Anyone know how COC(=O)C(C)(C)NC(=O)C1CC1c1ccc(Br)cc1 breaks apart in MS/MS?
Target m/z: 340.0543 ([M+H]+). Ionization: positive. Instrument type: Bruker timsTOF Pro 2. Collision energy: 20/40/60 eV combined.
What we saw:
strong (>30%): 144.058 [C10H8O+]
medium (5-30%): 280.034 [C13H15BrNO+] 222.976 [C10H8BrO+] 118.087 [C5H12NO2+] 116.063 [C9H8+] 115.055 [C9H7+]
weak (<5%): 340.056 [C15H19BrNO3+] 308.029 [C14H15BrNO2+]
CCS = 177.0
